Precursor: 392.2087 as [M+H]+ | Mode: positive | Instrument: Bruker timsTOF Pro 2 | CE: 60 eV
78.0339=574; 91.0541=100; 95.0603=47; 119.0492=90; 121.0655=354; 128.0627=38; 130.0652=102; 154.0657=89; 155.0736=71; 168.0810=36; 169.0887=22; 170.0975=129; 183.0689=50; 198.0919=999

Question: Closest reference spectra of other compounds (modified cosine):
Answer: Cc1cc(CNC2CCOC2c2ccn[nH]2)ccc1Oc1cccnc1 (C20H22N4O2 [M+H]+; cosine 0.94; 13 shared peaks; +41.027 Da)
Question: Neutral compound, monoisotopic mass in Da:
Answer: 391.2008
Question: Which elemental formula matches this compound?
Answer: C22H25N5O2
Question: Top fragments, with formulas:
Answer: 198.0919 C13H12NO+; 170.0975 C12H12N+; 130.0652 C9H8N+; 121.0655 C8H9O+; 78.0339 C5H4N+
Question: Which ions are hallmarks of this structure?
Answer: 91.0541 = benzyl/tropylium
Question: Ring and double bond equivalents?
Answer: 13
Question: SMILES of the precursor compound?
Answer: Cc1cc(CNC2CCC(=O)NC2c2cnn(C)c2)ccc1Oc1cccnc1
